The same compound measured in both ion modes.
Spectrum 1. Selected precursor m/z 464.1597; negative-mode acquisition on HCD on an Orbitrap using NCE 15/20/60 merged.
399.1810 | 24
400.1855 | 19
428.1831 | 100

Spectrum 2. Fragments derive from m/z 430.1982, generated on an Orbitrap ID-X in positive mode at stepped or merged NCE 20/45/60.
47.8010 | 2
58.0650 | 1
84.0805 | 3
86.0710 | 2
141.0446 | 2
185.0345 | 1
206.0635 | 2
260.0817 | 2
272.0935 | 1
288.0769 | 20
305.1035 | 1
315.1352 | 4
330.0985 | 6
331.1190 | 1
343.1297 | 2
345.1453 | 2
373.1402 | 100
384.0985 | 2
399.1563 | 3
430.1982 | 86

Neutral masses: 429.1903 from 464.1597 as [M+Cl]-, 429.1909 from 430.1982 as [M+H]+.
FORMULA: C23H23N7O2
FRAGMENTS: from the [M+Cl]- precursor, 428.1831 C23H22N7O2-, 399.1810 C22H21N7O-
SMILES: CN1CCN(c2nc(Nc3ccc4c(c3)OCO4)c3cnn(-c4ccccc4)c3n2)CC1
